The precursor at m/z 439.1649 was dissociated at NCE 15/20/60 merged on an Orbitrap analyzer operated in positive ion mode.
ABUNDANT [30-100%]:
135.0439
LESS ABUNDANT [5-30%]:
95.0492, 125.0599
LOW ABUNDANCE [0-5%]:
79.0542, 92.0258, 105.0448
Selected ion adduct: [M+H]+. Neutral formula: C27H22N2O4. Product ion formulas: 135.0439 C8H7O2+; 95.0492 C6H7O+. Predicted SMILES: COc1ccc(C(=O)NN2C(=O)C3C4c5ccccc5C(C)(c5ccccc54)C3C2=O)cc1.
